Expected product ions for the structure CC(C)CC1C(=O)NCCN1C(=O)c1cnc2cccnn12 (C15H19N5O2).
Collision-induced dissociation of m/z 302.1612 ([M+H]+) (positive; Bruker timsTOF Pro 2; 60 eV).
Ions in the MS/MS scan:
#1 146.036:100 [C7H4N3O+]
#2 120.057:49 [C6H6N3+]
#3 118.041:44 [C6H4N3+]
#4 119.049:41
#5 91.030:38 [C5H3N2+]
#6 145.052:18 [C7H5N4+]
#7 93.045:7 [C5H5N2+]
#8 92.037:6 [C5H4N2+]
CCS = 171.5
